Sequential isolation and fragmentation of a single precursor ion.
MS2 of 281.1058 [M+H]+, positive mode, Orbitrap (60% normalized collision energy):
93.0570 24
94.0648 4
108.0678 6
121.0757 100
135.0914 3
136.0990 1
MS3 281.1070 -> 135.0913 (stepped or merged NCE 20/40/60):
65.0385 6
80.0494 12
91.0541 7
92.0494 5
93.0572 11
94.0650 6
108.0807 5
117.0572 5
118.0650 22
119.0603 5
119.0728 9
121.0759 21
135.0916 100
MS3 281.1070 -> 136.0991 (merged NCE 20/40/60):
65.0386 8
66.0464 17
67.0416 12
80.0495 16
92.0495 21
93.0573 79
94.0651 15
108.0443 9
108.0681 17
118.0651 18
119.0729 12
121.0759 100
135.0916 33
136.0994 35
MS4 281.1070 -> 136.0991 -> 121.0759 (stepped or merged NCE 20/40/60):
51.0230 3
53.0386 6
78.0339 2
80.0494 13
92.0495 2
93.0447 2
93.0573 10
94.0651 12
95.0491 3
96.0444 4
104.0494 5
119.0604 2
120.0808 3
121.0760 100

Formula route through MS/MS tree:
C12H17N4O2S+ -(C4H6N2O2S)-> C8H11N2+
C12H17N4O2S+ -(C4H5N2O2S)-> C8H12N2+ -(CH3)-> C7H9N2+
1. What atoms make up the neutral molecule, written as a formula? C12H16N4O2S
2. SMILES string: CCN(c1cccnc1C)S(=O)(=O)c1ccnn1C
